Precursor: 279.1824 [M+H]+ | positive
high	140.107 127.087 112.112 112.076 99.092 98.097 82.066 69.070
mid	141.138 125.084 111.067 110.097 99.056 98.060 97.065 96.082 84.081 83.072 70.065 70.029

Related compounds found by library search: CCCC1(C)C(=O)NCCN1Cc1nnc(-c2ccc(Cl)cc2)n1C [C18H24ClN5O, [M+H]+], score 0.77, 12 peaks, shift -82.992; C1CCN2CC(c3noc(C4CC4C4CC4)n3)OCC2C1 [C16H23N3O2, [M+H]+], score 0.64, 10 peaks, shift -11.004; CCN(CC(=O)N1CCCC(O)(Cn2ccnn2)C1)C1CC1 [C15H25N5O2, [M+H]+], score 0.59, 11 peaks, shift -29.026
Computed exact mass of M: 278.1743
Suggest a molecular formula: C14H22N4O2
What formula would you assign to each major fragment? 140.107 C8H14NO+, 127.087 C6H11N2O+, 112.112 C7H14N+, 112.076 C6H10NO+, 99.092 C5H11N2+, 98.097 C6H12N+, 82.066 C5H8N+, 69.070 C5H9+
Predicted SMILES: CCCC1(C)C(=O)NCCN1Cc1noc(C2CC2)n1
Any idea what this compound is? 4-[(5-cyclopropyl-1,2,4-oxadiazol-3-yl)methyl]-3-methyl-3-propylpiperazin-2-one
Instrument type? Bruker timsTOF Pro 2
CE: 60 eV
Collision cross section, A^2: 166.4
